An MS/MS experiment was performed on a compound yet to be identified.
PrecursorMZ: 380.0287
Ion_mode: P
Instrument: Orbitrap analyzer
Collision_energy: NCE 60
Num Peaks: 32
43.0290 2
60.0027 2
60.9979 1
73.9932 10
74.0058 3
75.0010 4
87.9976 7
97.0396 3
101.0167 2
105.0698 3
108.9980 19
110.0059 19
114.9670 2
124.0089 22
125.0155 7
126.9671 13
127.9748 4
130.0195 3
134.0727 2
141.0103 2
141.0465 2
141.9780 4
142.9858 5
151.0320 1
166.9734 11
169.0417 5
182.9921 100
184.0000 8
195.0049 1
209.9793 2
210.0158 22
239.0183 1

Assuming [M+H]+, subtracting the adduct gives 380.0287 - 1.0073 = 379.0214 Da for the neutral.
93 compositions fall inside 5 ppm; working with C16H14ClN3O2S2 (-0.5 ppm; RDBE 11).
Major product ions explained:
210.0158 C8H8N3S2+, loss of C8H7ClO2
184.0000 C6H6N3S2+, loss of C10H9ClO2
169.0417 C9H10ClO+, loss of C7H5N3OS2
166.9734 C6H3N2S2+, loss of C10H12ClNO2
125.0155 C7H6Cl+, loss of C9H9N3O2S2; chlorobenzyl
Result: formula C16H14ClN3O2S2, SMILES CC(Oc1ccc(Cl)cc1C)C(=O)Nc1nnc(-c2cccs2)s1
Stereochemistry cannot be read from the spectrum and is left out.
